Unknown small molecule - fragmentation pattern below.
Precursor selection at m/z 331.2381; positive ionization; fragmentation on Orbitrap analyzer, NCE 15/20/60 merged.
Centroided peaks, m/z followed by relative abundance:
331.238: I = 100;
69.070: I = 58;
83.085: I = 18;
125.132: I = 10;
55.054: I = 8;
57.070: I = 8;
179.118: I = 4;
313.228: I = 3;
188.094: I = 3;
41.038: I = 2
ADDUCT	[M+H]+
FORMULA	C20H30N2O2
SMILES	CCCC1CCC(C(=O)Nc2ccccc2N2CCOCC2)CC1
